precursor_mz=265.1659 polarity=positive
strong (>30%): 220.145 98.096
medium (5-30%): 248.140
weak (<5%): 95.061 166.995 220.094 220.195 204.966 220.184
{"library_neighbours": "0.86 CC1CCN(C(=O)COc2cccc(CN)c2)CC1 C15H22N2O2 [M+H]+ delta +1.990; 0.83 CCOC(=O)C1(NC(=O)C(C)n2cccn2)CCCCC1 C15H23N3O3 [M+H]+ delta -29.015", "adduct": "[M+H]+", "neutral_mass": "264.1586", "candidate_formulas": "C13H20N4O2 (0.0 ppm), C13H28OS2 (+1.8 ppm), C8H21ClN8 (+3.2 ppm), C10H21FN4O3 (-4.3 ppm)", "formula": "C13H20N4O2", "neutral_losses": "H3N (ammonia) to 248.140; CH3NO (formamide (or NH3 + CO)) to 220.145", "smiles": "C(C(=O)NC1(C(N)=O)CCCCC1)c1cnn(C)c1", "instrument": "Orbitrap ID-X", "collision_energy": "NCE 15%"}
